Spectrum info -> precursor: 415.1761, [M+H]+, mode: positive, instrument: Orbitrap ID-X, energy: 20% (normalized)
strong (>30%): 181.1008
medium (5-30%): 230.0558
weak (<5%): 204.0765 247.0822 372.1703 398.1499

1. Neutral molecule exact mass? 414.1692
2. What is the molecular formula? C24H22N4O3
3. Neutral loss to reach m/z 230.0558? C13H15N
4. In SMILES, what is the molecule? Cc1ccc(-c2cccc(CNC(=O)Nc3cccc(N4C(=O)CNC4=O)c3)c2)cc1
